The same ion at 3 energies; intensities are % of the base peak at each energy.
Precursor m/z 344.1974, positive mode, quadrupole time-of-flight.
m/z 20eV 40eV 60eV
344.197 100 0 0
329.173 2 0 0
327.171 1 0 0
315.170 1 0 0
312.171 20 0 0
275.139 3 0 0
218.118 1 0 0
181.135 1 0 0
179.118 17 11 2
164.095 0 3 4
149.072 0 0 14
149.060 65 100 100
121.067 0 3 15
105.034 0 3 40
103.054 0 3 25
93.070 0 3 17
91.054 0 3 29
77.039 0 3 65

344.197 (C19H26N3O3+) is most intense at low collision energy but is overtaken by 149.060 (C9H9O2+) at high collision energy.
Which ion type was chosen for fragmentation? [M+H]+. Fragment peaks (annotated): 312.171 C18H22N3O2+, 179.118 C10H15N2O+, 149.072 C8H9N2O+, 149.060 C9H9O2+, 121.067 C8H9O+, 105.034 C7H5O+, 103.054 C8H7+, 93.070 C7H9+. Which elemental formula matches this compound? C19H25N3O3. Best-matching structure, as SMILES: c1(C2CCCN2Cc2cccc3c2OCCO3)c(C)nn(C)c1OC.
